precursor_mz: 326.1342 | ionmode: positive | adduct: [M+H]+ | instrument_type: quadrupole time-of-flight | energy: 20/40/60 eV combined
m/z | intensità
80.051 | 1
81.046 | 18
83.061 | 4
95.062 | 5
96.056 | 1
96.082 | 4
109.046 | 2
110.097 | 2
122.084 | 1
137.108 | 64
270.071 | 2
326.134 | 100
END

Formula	C15H20FN3O2S
Smiles	Cc1ccc(S(=O)(=O)NCc2nccn2CC(C)C)cc1F
